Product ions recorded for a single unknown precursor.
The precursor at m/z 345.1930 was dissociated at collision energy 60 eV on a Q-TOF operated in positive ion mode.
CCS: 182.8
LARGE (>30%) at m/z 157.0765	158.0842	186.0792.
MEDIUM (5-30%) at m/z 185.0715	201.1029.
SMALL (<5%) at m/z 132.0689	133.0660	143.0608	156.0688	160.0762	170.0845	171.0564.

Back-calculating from [M+H]+, 345.1930 - 1.0073 yields a neutral mass of 344.1857 Da.
The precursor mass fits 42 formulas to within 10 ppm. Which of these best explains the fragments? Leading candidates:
C18H24N4O3 +2.6 ppm, 98%
C11H21FN10O2 +7.0 ppm, 73%
C13H22F2N8O -8.0 ppm, 65%
C23H24N2O -9.1 ppm, 98%
The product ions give C18H24N4O3 and C23H24N2O the same support; formula: C18H24N4O3 (+2.6 ppm, RDBE 9).
Diagnostic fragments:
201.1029 C12H13N2O+, loss of C6H12N2O2
186.0792 C11H10N2O+, loss of C7H15N2O2
185.0715 C11H9N2O+, loss of C7H16N2O2
158.0842 C10H10N2+, loss of C8H15N2O3
157.0765 C10H9N2+, loss of C8H16N2O3
143.0608 C9H7N2+, loss of C9H18N2O3
Candidate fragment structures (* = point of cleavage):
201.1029 *C(c1cccc(OC)c1)c1nccn1C
Our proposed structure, COc1cccc(C(NC(=O)N2CCOCC2C)c2nccn2C)c1, matches the formula C18H24N4O3.
